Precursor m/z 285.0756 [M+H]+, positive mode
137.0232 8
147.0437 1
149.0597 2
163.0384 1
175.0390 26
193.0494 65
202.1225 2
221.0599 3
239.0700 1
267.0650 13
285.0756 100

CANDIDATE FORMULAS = C10H5FN10 (+0.2 ppm), C16H12O5 (-0.5 ppm), C12H8F4N4 (-0.7 ppm), C9H12N6O3S (-2.9 ppm), C9H18ClN2O4P (-3.3 ppm); 25 CHNOPSFCl formulas within 5 ppm
FORMULA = C16H12O5
FRAGMENTS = 267.0650 C16H11O4+, 193.0494 C10H9O4+, 175.0390 C10H7O3+, 137.0232 C7H5O3+
RDBE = 11
CLASS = Phenylpropanoids and polyketides > Homoisoflavonoids
SMILES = O=C1C(=Cc2ccc(O)c(O)c2)COc2cc(O)ccc21
NAME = Sappanone a
INSTRUMENT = Orbitrap ID-X
COLLISION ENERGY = NCE 20%
